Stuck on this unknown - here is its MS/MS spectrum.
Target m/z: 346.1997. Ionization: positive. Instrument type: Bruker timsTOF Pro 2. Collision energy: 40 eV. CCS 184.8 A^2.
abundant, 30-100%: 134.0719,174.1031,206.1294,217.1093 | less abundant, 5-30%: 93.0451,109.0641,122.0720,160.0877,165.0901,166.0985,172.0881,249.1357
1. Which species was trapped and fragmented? [M+H]+
2. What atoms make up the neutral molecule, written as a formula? C16H23N7O2
3. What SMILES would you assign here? CCn1nncc1C(=O)NCC1CC(OC)CN1c1cc(C)ncn1
